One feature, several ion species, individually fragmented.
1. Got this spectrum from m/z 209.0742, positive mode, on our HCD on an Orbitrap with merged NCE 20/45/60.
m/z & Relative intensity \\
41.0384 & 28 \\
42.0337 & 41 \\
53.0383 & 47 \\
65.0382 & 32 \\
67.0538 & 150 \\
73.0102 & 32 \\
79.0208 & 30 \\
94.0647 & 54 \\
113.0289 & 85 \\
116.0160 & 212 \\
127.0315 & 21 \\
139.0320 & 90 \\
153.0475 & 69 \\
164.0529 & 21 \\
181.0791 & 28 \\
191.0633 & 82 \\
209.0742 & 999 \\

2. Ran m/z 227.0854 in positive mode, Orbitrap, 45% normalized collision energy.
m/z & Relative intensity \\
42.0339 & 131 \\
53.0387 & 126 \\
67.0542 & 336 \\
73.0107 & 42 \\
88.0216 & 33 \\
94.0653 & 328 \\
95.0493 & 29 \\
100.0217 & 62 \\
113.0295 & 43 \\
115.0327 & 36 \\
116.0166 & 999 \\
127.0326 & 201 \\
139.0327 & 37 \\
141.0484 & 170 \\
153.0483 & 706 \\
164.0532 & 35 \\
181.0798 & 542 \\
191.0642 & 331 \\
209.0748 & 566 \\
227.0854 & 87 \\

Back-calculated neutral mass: 226.0775 from 209.0742 as [M+H-H2O]+; 226.0781 from 227.0854 as [M+H]+.
- Candidate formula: C10H14N2O2S
- Write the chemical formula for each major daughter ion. from the [M+H]+ precursor, 209.0748 C10H13N2OS+, 191.0642 C10H11N2S+, 181.0798 C9H13N2S+, 153.0483 C7H9N2S+, 67.0542 C5H7+
- Compound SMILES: Cc1csc(N2CCCC(C(=O)O)C2)n1
